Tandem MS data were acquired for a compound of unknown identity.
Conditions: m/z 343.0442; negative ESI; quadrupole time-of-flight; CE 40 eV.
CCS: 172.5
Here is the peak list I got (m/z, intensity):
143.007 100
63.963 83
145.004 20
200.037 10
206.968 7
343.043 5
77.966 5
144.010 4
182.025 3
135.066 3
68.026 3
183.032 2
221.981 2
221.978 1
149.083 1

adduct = [M-H]-
formula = C13H14ClFN4O2S
smiles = O=S(=O)(Cc1ccc(F)c(Cl)c1)NC1CCCn2ncnc21
